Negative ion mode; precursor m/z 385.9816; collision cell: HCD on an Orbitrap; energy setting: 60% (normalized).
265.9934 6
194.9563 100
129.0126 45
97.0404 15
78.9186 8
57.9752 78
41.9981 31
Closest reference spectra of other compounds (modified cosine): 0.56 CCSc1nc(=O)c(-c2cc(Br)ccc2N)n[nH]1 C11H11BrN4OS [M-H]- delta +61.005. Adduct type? [M+HCOO]-. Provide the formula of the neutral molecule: C12H12BrN3O2S. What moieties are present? amide, thioether, benzene ring, aryl bromide. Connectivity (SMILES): CCc1nnc(SCC(=O)Nc2cccc(Br)c2)o1.
